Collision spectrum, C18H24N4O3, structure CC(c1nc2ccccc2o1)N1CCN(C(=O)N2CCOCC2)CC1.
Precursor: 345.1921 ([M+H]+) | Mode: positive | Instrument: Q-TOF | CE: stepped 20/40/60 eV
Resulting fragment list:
Dominant: 226.156 [C11H20N3O2+]
Intermediate: 345.192 [C18H25N4O3+], 139.087 [C7H11N2O+], 114.055 [C5H8NO2+], 70.029 [C3H4NO+]
Minor: 183.114 [C9H15N2O2+], 146.061 [C9H8NO+]
Ion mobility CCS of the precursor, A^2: 183.0
